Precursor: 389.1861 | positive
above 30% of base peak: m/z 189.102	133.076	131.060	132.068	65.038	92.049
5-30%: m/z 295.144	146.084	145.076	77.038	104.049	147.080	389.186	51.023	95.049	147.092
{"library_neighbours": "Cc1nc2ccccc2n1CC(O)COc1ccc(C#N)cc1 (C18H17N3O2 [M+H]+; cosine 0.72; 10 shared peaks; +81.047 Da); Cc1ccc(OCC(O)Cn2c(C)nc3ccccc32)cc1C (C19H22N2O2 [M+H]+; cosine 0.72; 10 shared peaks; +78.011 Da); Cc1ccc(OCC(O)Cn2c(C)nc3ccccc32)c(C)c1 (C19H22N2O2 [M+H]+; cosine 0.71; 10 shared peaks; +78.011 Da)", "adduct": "[M+H]+", "candidate_formulas": "C24H24N2O3 (+0.3 ppm), C18H29ClF4O2 (-1.0 ppm), C15H33ClN2O5S (-2.7 ppm), C18H25N6O2P (+3.0 ppm), C13H26F2N4O7 (+4.8 ppm); 49 CHNOPSFCl formulas within 5 ppm", "formula": "C24H24N2O3", "fragments": "295.144 C18H19N2O2+; 189.102 C11H13N2O+; 146.084 C9H10N2+; 145.076 C9H9N2+; 133.076 C8H9N2+; 132.068 C8H8N2+; 131.060 C8H7N2+; 65.038 C5H5+", "diagnostic_ions": "77.038 = phenyl", "smiles": "c1(C)ccc(OCC(O)Cn2c(COc3ccccc3)nc3ccccc32)cc1", "instrument": "Orbitrap ID-X, MSn scans merged into one pseudo-MS2", "collision_energy": "stepped or merged NCE 20/30/40/60"}
